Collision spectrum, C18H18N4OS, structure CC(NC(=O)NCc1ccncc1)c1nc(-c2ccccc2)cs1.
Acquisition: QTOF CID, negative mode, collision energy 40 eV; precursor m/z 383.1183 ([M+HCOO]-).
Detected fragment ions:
productMz <- c(188.0839, 160.0231, 133.0409, 133.0114, 105.0462)
int <- c(2, 100, 6, 12, 5)
CCS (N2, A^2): 199.7
